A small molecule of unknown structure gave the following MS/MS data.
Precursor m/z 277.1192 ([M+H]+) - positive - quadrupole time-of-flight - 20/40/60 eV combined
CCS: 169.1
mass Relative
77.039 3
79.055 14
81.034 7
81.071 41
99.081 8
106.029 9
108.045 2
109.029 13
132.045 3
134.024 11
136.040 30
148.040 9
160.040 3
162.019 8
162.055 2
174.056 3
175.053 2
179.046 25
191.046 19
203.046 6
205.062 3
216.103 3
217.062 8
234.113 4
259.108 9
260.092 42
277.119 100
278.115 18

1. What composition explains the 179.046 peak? C8H7N2O3+
2. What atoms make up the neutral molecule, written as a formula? C14H16N2O4
3. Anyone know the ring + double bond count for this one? 8
4. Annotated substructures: amide, benzene ring
5. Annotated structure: NC(=O)c1nc2cc(OCC3CCCOC3)ccc2o1
6. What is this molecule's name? 5-[(oxan-3-yl)methoxy]-1,3-benzoxazole-2-carboxamide
